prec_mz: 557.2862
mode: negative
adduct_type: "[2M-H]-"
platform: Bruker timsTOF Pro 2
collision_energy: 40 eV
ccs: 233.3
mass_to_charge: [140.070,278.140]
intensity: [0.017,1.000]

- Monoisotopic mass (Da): 279.1471
- m/z 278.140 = C15H20NO4-
- what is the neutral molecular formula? C15H21NO4
- Tentative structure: O=C(NC1CC2CC2(C(=O)O)C1)C1CC2CCC(C1)O2
